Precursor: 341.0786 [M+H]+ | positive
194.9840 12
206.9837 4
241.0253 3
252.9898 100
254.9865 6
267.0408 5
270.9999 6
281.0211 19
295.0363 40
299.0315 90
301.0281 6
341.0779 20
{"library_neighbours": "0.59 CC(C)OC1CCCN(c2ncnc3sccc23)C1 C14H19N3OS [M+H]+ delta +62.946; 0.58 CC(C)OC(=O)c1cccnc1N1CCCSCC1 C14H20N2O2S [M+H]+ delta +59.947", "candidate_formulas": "C9H16F4N2O5S (-0.8 ppm), C10H18ClFN6S2 (+1.9 ppm), C12H15F3N2O4S (+2.5 ppm), C10H18ClN4O5P (+2.9 ppm), C9H13F5N2O6 (+5.7 ppm); 117 CHNOPSFCl formulas within 10 ppm", "formula": "C12H15F3N2O4S", "fragments": "299.0315 C9H10F3N2O4S+; 295.0363 C10H10F3N2O3S+; 281.0211 C9H8F3N2O3S+; 252.9898 C7H4F3N2O3S+; 194.9840 C5H2F3N2OS+", "groups": "ester; amide; thiazole; trifluoromethyl", "smiles": "O(CC(=O)Nc1nc(C(=O)OCC)c(C(F)(F)F)s1)C(C)C", "instrument": "Bruker timsTOF Pro 2", "collision_energy": "20 eV", "ccs": "172.2"}
